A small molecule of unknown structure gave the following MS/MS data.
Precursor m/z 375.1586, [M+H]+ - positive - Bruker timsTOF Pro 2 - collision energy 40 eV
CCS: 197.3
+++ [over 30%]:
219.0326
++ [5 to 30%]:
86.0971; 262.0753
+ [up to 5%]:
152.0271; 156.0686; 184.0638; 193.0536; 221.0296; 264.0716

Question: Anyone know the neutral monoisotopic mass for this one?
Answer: 374.1510
Question: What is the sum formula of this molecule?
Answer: C19H23ClN4O2
Question: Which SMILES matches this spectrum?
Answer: n1(-c2ccccc2Cl)ncc(C(=O)NC(C)C(=O)N2CCCCC2)c1C
